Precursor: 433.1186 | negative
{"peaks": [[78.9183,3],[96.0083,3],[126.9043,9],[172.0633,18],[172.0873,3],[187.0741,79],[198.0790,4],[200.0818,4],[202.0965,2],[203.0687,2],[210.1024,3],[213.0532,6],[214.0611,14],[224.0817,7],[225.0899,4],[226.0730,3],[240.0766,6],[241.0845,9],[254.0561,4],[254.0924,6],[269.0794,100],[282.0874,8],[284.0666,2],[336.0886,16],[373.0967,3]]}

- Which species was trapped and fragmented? [M-H]-
- Which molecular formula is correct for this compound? C19H22N4O6S
- Annotate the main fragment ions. 282.0874 C15H12N3O3-; 254.0924 C14H12N3O2-; 254.0561 C13H8N3O3-
- Please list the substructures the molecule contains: lactam; methoxy; sulfonamide; benzene ring; morpholine; pyrazole
- Write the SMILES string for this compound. COc1ccc(-c2c(C)nn3c2NC(=O)CCC3=O)cc1S(=O)(=O)N1CCOCC1
- Exam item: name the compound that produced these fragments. 3-[4-METHOXY-3-(MORPHOLINE-4-SULFONYL)PHENYL]-2-METHYL-4H,5H,6H,7H,8H-PYRAZOLO[1,5-A][1,3]DIAZEPINE-5,8-DIONE
- Which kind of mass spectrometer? Orbitrap ID-X
- Collision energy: NCE 60%
